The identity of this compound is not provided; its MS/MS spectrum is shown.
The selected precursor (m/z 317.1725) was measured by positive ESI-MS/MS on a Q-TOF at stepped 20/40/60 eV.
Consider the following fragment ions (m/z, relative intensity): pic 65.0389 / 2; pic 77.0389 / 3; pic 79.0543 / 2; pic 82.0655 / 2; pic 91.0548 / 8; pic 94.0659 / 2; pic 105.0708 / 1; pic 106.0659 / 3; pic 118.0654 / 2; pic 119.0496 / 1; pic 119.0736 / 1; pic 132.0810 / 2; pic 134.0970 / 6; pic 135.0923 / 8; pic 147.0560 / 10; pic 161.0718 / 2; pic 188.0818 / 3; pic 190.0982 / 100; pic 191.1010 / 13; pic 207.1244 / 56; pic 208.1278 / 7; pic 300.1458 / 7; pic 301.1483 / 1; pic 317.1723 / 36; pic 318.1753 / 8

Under [M+H]+, neutral M equals 317.1725 - 1.0073 = 316.1652 Da.
formula_candidates=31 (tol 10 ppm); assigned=C15H20N6O2; error=+1.4 ppm; rdbe=9
Product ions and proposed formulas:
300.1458 C15H18N5O2+, loss of ammonia (H3N)
207.1244 C10H15N4O+, loss of C5H6N2O
190.0982 C10H12N3O+, loss of C5H9N3O
147.0560 C8H7N2O+, loss of C7H14N4O
135.0923 C8H11N2+, loss of C7H10N4O2
Proposed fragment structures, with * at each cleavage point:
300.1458 *C(=O)c1cc(C2CCCN(Cc3noc(C4CC4)n3)C2)n[nH]1
207.1244 *CN1CCCC(c2cc(C(N)=O)[nH]n2)C1
190.0982 *CN1CCCC(c2cc(C(*)=O)[nH]n2)C1
Structure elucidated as NC(=O)c1cc(C2CCCN(Cc3noc(C4CC4)n3)C2)n[nH]1; its formula is C15H20N6O2.
